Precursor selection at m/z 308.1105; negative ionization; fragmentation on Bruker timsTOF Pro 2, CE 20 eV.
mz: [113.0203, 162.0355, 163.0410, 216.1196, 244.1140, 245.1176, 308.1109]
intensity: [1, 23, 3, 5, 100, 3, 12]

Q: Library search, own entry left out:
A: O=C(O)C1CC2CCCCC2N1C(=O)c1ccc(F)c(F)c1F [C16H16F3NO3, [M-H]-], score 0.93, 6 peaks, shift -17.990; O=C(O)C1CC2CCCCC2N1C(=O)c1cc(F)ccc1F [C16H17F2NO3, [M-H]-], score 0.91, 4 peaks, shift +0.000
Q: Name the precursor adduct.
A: [M-H]-
Q: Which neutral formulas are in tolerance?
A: C7H19F3N5O3P (+0.1 ppm), C16H17F2NO3 (+0.4 ppm), C8H19ClF3N5O2 (-0.5 ppm); 34 CHNOPSFCl formulas within 10 ppm
Q: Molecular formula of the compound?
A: C16H17F2NO3
Q: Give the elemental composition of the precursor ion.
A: C16H16F2NO3-
Q: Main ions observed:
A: 244.1140 C15H15FNO-, 216.1196 C14H15FN-, 162.0355 C9H5FNO-
Q: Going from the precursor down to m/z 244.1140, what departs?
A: CHFO2
Q: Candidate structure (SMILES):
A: C1C2CCCCC2N(C(=O)c2cccc(F)c2F)C1C(=O)O
Q: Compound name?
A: 1-(2,3-difluorobenzoyl)-octahydro-1H-indole-2-carboxylic acid
